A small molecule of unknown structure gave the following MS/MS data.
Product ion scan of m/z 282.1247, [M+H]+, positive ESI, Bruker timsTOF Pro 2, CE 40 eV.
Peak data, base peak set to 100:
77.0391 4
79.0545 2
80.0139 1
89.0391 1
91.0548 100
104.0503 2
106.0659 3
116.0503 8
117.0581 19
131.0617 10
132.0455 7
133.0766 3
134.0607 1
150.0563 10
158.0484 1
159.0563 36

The [M+H]+ assignment implies a neutral mass of 282.1247 - 1.0073 = 281.1174 Da.
Within 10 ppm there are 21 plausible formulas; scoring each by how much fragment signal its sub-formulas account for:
C13H16FN3O3 -0.5 ppm, 100%
C7H17FN7O2P +3.2 ppm, 98%
C16H15N3O2 +3.5 ppm, 100%
C13H19N3O2S -8.4 ppm, 100%
C9H12FN9O +9.0 ppm, 95%
Tie-break: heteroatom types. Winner C16H15N3O2 (+3.5 ppm, RDBE 11); runner-up C13H16FN3O3 needs more element kinds.
Peak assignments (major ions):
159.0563 C9H7N2O+, loss of C7H9NO
131.0617 C8H7N2+, loss of C8H9NO2
106.0659 C7H8N+, loss of C9H8N2O2
91.0548 C7H7+, loss of C9H9N3O2; benzyl/tropylium
77.0391 C6H5+, loss of C10H11N3O2; phenyl
Matched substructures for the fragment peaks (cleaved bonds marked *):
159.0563 *c1nc(Cc2ccccc2)no1
91.0548 *Cc1ccccc1
77.0391 *c1ccccc1
Final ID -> c1ccc(Cc2noc(-c3noc4c3CCCC4)n2)cc1 | C16H15N3O2
